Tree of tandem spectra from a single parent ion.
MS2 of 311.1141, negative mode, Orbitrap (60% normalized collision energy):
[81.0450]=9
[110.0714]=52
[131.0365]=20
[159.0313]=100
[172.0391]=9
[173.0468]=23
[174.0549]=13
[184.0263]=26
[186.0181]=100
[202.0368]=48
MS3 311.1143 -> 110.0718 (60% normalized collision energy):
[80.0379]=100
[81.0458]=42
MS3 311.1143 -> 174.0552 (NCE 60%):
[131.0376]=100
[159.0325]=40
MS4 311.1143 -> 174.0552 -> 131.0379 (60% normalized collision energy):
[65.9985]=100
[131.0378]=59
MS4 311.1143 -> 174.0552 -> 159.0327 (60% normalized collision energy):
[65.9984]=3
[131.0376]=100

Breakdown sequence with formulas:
C16H15N4O3- -(C11H7NO3)-> C5H8N3-
C16H15N4O3- -(C6H7N3O)-> C10H8NO2- -(C2H3O)-> C8H5NO-
C16H15N4O3- -(C6H7N3O)-> C10H8NO2- -(CH3)-> C9H5NO2-
Question: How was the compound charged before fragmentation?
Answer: [M-H]-
Question: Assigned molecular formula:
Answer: C16H16N4O3
Question: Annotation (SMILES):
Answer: COc1ccc2c(=O)c(C(=O)NCCc3cnc[nH]3)c[nH]c2c1
